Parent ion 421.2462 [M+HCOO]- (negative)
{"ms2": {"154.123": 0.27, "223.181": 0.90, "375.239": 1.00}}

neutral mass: 376.2474
candidate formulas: C20H32N4O3 (+1.5 ppm), C20H35ClF2N2 (+6.1 ppm), C17H36N4O3S (-7.5 ppm), C16H28N10O (+8.6 ppm); 25 CHNOPSFCl formulas within 10 ppm
formula: C20H32N4O3
precursor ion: C21H33N4O5-
fragments: 375.239 C20H31N4O3-, 223.181 C13H23N2O-, 154.123 C9H16NO-
smiles: C1CN(C(=O)CCC2CCCCC2)CCN1C(=O)NCc1cnc(CC)o1
instrument: Bruker timsTOF Pro 2
collision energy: stepped 20/40/60 eV
ccs: 227.4
